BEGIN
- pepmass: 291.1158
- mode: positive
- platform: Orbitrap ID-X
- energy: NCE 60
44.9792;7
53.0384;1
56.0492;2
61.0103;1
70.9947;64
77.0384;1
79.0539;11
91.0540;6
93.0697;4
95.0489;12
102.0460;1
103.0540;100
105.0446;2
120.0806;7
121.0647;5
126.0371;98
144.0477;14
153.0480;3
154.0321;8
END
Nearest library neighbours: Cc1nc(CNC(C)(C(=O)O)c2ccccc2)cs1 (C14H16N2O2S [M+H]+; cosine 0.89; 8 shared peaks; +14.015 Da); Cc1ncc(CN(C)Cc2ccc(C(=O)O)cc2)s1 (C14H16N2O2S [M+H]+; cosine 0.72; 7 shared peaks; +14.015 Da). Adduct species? [M+H]+. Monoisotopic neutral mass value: 290.1089. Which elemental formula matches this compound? C15H18N2O2S. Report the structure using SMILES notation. CCc1nc(CC(=O)NC(CO)c2ccccc2)cs1.
